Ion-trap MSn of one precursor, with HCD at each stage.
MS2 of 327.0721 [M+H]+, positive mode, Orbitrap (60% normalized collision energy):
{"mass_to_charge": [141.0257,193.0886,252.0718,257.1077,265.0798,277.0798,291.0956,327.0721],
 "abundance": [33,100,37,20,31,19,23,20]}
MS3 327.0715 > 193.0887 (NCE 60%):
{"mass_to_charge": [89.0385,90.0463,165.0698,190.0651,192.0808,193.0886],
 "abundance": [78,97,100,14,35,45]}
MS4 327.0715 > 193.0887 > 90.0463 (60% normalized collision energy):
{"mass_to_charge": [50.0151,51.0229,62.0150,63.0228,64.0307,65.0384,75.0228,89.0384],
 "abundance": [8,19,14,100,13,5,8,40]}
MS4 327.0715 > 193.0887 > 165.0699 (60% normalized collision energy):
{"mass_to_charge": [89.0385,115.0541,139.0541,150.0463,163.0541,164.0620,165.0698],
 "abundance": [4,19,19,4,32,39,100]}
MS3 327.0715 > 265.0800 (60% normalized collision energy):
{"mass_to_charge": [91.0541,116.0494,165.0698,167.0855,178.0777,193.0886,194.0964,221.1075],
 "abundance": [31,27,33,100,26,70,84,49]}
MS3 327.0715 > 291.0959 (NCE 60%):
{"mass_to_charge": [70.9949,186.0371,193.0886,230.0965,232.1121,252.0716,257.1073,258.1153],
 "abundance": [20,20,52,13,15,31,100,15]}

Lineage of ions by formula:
C18H16ClN2S+ -(C2H3Cl)-> C16H13N2S+
C18H16ClN2S+ -(ClH)-> C18H15N2S+
Q: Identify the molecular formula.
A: C18H15ClN2S
Q: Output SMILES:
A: ClC1CSc2nc(-c3ccccc3)c(-c3ccccc3)n2C1
